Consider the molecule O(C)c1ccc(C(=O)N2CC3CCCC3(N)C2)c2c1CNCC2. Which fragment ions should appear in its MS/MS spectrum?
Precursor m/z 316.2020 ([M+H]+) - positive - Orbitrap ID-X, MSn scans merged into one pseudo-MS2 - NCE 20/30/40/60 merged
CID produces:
[51.023[0.05] [C4H3+] 77.039[0.06] [C6H5+] 79.054[0.22] [C6H7+] 89.038[0.09] [C7H5+] 90.046[0.09] [C7H6+] 95.049[0.17] 103.054[0.21] [C8H7+] 105.045[0.03] [C6H5N2+] 105.070[0.06] [C8H9+] 118.041[0.07] [C8H6O+] 131.049[0.04] [C9H7O+] 133.065[0.22] [C9H9O+] 161.060[0.76] [C10H9O2+] 190.086[1.00] [C11H12NO2+] 316.202[0.13] [C18H26N3O2+]]
